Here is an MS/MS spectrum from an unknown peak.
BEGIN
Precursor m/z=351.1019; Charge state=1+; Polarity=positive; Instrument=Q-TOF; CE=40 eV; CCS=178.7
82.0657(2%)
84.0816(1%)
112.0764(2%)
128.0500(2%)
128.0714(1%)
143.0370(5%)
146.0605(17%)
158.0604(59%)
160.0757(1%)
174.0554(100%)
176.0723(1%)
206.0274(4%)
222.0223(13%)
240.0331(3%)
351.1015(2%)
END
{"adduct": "[M+H]+", "formula": "C16H18N2O5S", "smiles": "O=S(=O)(c1ccc(OC)c2cccnc12)N1CCC(C(=O)O)CC1", "name": "1-[(5-methoxyquinolin-8-yl)sulfonyl]piperidine-4-carboxylic acid"}
